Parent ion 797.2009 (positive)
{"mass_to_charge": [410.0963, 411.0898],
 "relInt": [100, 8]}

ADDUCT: [2M+Na]+
FORMULA: C17H12F3N7O
RDBE: 14
INSTRUMENT: Bruker timsTOF Pro 2
COLLISION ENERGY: 20/40/60 eV combined
CCS: 267.5
